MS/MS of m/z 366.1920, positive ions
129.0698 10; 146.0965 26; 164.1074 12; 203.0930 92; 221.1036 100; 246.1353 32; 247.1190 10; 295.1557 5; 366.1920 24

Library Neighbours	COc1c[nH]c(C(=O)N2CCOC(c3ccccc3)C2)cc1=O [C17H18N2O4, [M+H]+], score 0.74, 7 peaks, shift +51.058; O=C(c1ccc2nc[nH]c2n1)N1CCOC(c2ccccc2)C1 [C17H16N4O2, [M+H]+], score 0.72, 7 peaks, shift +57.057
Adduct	[M+H]+
Candidate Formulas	C20H23N5O2 (-1.2 ppm), C13H28F4N3O2P (-2.2 ppm), C15H23F4N5O (+2.3 ppm), C17H24FN5O3 (-4.4 ppm); 20 CHNOPSFCl formulas within 5 ppm
Formula	C20H23N5O2
Fragments	247.1190 C12H15N4O2+, 246.1353 C12H16N5O+, 203.0930 C10H11N4O+, 164.1074 C10H14NO+, 146.0965 C10H12N+, 129.0698 C10H9+
Rdbe	12
Smiles	c1(-c2cc(C(=O)N3CCOC(c4ccccc4)C3)[nH]n2)c(C)nn(C)c1C
Instrument	Orbitrap ID-X
Collision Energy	NCE 30
